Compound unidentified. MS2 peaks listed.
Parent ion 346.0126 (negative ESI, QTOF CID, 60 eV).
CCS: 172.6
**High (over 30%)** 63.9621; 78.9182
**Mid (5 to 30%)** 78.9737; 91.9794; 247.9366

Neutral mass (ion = [M-H]-): 346.0126 + 1.0073 = 347.0199 Da.
The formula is C13H18BrNO3S (+2.3 ppm, RDBE 5).
Product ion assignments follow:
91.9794 CH2NO2S-, loss of C12H15BrO
78.9737 HNO2S-, loss of C13H16BrO
78.9182 Br-, loss of C13H17NO3S; bromide
63.9621 O2S-, loss of C13H17BrNO
Substructure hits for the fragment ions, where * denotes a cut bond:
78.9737 *NS(*)(=O)=O
This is 1-(4-bromophenyl)-N-[(1-hydroxycyclopentyl)methyl]methanesulfonamide (C13H18BrNO3S): O=S(=O)(Cc1ccc(Br)cc1)NCC1(O)CCCC1
